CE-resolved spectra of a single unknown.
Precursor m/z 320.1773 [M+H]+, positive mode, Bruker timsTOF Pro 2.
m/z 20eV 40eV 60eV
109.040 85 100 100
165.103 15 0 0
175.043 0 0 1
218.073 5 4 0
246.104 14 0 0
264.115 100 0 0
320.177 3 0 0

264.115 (C13H15FN3O2+) dominates at low energy and 109.040 (C5H5N2O+) at high energy.
Q: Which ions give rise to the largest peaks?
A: 264.115 C13H15FN3O2+, 246.104 C13H13FN3O+, 165.103 C9H13N2O+, 109.040 C5H5N2O+
Q: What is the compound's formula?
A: C17H22FN3O2
Q: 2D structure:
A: CCOc1ccc(F)cc1NC(=O)c1cc(C)n(C(C)(C)C)n1
